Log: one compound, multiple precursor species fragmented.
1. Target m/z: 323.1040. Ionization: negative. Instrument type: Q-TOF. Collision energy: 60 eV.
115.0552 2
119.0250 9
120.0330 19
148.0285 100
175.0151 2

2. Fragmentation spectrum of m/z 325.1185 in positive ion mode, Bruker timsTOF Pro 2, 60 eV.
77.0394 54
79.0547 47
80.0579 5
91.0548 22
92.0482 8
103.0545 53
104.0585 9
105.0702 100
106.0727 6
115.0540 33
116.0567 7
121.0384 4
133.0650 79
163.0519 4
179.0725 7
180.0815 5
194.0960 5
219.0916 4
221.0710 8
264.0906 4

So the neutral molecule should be 324.1113 from 323.1040 as [M-H]-, 324.1112 from 325.1185 as [M+H]+.
FORMULA: C18H16N2O4
FRAGMENTS: from the [M-H]- precursor, 148.0285 C7H4N2O2-, 120.0330 C6H4N2O-, 119.0250 C6H3N2O-
SMILES: Cn1c(=O)oc2cc(NC(=O)C3OCCc4ccccc43)ccc21
